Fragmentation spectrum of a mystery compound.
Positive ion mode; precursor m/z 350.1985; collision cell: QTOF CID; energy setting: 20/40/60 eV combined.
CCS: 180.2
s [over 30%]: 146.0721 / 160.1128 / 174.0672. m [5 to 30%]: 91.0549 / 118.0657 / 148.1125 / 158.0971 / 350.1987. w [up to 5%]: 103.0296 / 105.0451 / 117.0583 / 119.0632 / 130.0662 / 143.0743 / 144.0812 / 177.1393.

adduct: [M+H]+
formula: C20H23N5O
groups: amide; aniline nitrogen; nitrile; benzene ring; pyridine; pyrrolidine
smiles: CN(CC(=O)NCc1ccccc1N1CCCC1)c1ccc(C#N)cn1
